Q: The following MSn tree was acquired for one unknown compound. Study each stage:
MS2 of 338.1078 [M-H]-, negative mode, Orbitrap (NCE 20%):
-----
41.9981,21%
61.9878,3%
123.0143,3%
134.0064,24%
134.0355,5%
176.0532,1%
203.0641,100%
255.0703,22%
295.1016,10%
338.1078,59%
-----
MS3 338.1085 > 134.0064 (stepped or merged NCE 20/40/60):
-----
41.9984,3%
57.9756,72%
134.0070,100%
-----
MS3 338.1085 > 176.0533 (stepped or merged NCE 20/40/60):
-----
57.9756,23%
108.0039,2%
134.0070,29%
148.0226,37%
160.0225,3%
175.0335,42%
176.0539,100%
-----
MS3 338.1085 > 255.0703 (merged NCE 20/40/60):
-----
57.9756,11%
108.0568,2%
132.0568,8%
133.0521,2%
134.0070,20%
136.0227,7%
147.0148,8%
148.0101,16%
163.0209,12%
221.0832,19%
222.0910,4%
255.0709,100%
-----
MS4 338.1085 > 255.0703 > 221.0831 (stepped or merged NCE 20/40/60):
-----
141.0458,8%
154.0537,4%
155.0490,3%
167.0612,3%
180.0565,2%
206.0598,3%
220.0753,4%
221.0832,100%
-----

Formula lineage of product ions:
C17H16N5OS- -(C10H12N4O)-> C7H4NS-
formula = C17H17N5OS
name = 3-[(1,3-benzothiazol-2-yl)methyl]-3-cyclopropyl-1-(2-methylpyrimidin-5-yl)urea
smiles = c1(C)ncc(NC(=O)N(Cc2nc3ccccc3s2)C2CC2)cn1
